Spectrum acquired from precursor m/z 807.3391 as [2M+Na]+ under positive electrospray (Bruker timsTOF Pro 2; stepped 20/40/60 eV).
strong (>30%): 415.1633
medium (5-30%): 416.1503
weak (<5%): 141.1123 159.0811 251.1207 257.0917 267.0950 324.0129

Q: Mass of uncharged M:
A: 392.1736
Q: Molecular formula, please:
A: C23H24N2O4
Q: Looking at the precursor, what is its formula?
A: C46H48N4NaO8+
Q: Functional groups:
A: amide; lactam; benzene ring; furan
Q: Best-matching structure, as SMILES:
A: Cc1c(C(C)NC(=O)COc2ccc(N3CCCC3=O)cc2)oc2ccccc12
